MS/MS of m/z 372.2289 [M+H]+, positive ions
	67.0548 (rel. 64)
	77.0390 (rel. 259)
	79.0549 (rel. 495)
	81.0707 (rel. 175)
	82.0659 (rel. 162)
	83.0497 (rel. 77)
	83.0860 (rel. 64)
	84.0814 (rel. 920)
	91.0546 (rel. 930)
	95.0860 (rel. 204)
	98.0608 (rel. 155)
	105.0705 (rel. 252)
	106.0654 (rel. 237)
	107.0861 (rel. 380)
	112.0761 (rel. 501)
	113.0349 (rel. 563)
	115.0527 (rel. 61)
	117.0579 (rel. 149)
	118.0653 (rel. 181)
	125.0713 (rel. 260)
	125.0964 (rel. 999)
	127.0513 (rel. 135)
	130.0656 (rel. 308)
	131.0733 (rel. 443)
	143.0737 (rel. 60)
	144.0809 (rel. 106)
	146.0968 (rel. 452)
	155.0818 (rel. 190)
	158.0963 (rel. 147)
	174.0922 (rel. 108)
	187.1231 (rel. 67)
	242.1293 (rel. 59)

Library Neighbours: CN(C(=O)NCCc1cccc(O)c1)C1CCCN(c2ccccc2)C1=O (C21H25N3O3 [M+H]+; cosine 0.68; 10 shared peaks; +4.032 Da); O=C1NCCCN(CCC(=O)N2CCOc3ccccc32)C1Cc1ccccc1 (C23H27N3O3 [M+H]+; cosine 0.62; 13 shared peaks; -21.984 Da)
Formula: C21H29N3O3
Precursor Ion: C21H30N3O3+
Fragments: 146.0968 C10H12N+, 131.0733 C9H9N+, 125.0964 C8H13O+, 113.0349 C4H5N2O2+, 112.0761 C6H10NO+, 91.0546 C7H7+, 84.0814 C5H10N+, 79.0549 C6H7+
Smiles: C=C(C)C1OCCC1CNC(=O)N(C)C1CCCN(c2ccccc2)C1=O
Instrument: Bruker timsTOF Pro 2
Collision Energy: 60 eV
Ccs: 182.3
